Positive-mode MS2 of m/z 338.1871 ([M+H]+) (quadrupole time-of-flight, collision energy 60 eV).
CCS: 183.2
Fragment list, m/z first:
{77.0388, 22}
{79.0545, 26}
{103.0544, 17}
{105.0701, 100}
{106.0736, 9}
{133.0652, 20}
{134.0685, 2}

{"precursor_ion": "C20H24N3O2+", "fragments": "105.0701 C8H9+; 79.0545 C6H7+; 77.0388 C6H5+", "diagnostic_ions": "77.0388 = phenyl", "formula": "C20H23N3O2", "groups": "amide, benzene ring, pyridine, piperidine", "smiles": "Cc1cccc(C(=O)N2CCC(C(=O)Nc3cccnc3)CC2)c1C"}
